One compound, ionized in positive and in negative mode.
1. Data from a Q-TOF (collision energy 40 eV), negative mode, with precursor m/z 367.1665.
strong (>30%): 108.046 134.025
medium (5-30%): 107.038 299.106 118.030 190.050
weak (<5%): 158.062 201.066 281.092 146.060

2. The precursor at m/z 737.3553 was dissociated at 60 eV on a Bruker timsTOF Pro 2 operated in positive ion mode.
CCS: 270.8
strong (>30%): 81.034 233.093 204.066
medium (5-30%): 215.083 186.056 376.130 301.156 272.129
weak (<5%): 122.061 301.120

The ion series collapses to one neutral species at 368.1738 from 367.1665 as [M-H]-, 368.1740 from 737.3553 as [2M+H]+.
Which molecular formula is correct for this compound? C21H24N2O4. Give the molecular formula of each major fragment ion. from the [M-H]- precursor, 299.106 C16H15N2O4-, 134.025 C7H4NO2-, 118.030 C7H4NO-, 108.046 C6H6NO-, 107.038 C6H5NO-. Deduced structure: O=C(Nc1ccccc1OC1CCCC1)C1CC(=O)N(Cc2ccco2)C1.
